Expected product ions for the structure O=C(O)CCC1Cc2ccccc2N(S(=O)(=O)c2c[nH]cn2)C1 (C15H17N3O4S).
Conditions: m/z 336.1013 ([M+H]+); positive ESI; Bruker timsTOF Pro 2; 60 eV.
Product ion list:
* 106.0658 : 19.5 C7H8N+
* 117.0577 : 17.7 C8H7N+
* 118.0656 : 70.3 C8H8N+
* 130.0653 : 45.2 C9H8N+
* 131.0734 : 22.1 C9H9N+
* 132.0813 : 100.0 C9H10N+
* 143.0734 : 17.3 C10H9N+
* 144.0813 : 84.8 C10H10N+
